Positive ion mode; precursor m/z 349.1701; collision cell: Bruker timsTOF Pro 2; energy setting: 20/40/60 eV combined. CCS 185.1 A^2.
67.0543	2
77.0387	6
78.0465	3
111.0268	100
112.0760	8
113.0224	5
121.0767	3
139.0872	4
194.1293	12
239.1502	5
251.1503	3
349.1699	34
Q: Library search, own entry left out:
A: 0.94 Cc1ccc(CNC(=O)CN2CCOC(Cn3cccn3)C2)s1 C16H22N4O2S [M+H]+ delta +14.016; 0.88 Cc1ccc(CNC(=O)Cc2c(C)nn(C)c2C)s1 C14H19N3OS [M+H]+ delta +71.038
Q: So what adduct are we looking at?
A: [M+H]+
Q: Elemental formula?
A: C17H24N4O2S
Q: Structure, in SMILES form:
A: C1(Cn2cc(C)cn2)CN(CC(=O)NCc2ccc(C)s2)CCO1
Q: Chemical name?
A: 2-{2-[(4-methyl-1H-pyrazol-1-yl)methyl]morpholin-4-yl}-N-[(5-methylthiophen-2-yl)methyl]acetamide
